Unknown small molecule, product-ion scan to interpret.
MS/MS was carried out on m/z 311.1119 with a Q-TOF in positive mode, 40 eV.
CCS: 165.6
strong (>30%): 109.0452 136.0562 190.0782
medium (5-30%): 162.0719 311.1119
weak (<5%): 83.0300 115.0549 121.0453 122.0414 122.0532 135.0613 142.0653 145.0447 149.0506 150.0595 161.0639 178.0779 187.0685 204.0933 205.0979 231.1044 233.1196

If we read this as [M+H]+, the neutral should be 311.1119 - 1.0073 = 310.1046 Da.
48 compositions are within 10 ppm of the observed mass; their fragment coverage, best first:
C9H11FN10O2 -1.4 ppm, 99%
C14H13F3N4O +1.5 ppm, 99%
C17H12F2N4 +5.2 ppm, 99%
C7H10F4N10 +6.5 ppm, 99%
Coverage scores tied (C14H13F3N4O, C17H12F2N4); formula set to C14H13F3N4O (+1.5 ppm, RDBE 9).
Main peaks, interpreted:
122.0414 C4H6F2NO+, loss of C10H8FN3
109.0452 C7H6F+, loss of C7H8F2N4O; fluorobenzyl
Annotated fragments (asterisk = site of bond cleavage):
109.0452 *Cc1ccccc1F
Spectrum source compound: O=C(C(F)F)N1CCn2c(Cc3ccccc3F)nnc2C1, C14H13F3N4O.
